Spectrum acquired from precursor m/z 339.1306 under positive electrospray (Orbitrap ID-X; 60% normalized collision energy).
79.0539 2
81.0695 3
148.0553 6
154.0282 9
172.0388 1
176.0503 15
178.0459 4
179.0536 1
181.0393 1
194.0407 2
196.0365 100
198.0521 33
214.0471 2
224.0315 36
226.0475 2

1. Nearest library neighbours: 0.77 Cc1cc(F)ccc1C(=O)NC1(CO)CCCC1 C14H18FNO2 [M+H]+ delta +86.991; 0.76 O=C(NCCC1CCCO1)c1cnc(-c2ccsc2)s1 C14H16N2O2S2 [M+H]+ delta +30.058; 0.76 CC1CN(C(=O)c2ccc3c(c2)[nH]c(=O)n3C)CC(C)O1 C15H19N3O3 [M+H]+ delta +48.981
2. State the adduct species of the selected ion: [M+H]+
3. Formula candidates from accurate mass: C15H22N4OS2 (-0.5 ppm), C14H21ClF6 (-0.8 ppm), C17H17F3N2O2 (-2.6 ppm), C12H23FN4O2S2 (-3.9 ppm), C23H15FN2 (+4.1 ppm); 35 CHNOPSFCl formulas within 5 ppm
4. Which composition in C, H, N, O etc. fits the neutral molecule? C17H17F3N2O2
5. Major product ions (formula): 224.0315 C11H5F3NO+, 198.0521 C10H7F3N+, 196.0365 C10H5F3N+, 178.0459 C10H6F2N+, 154.0282 C10H4NO+
6. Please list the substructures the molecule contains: amide; benzene ring; pyridine; trifluoromethyl
7. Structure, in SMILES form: O=C(NCC1CCCOC1)c1cnc2ccccc2c1C(F)(F)F
